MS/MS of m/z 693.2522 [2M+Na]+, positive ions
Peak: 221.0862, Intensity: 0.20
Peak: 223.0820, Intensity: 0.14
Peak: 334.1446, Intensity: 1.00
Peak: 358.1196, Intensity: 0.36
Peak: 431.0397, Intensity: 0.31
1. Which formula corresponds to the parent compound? C16H21N3O3S
2. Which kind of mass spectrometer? Bruker timsTOF Pro 2
3. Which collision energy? 40 eV
4. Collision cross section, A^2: 236.6
